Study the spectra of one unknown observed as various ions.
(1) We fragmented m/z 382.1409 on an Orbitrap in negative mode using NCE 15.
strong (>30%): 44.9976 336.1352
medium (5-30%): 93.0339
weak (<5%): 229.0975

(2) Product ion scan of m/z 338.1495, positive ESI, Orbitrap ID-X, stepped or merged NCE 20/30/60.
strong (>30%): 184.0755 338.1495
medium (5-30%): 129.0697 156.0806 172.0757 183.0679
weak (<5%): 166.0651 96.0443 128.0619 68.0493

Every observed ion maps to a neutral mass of 337.1427 from 382.1409 as [M+HCOO]-, 337.1422 from 338.1495 as [M+H]+.
Proposed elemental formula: C19H19N3O3
Fragment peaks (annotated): from the [M+HCOO]- precursor, 336.1352 C19H18N3O3-; 93.0339 C6H5O-
Any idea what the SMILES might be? c1cccc(Oc2ncccc2CNC(=O)Cc2c(C)noc2C)c1
Title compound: 2-(3,5-DIMETHYL-1,2-OXAZOL-4-YL)-N-[(2-PHENOXYPYRIDIN-3-YL)METHYL]ACETAMIDE
